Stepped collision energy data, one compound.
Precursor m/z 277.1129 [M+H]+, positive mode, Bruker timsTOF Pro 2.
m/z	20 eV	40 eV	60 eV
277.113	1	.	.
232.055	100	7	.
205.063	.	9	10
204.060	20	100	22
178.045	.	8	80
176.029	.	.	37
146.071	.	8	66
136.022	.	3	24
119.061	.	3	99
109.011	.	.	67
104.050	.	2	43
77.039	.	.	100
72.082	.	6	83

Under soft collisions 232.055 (C11H10N3OS+) leads; under hard collisions 77.039 (C6H5+) leads.
Formula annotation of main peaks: 232.055 C11H10N3OS+; 204.060 C10H10N3S+; 178.045 C8H8N3S+; 176.029 C8H6N3S+; 146.071 C8H8N3+; 77.039 C6H5+; 72.082 C4H10N+. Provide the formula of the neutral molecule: C13H16N4OS. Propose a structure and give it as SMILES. CC(Sc1ncn(-c2ccccc2)n1)C(=O)N(C)C.
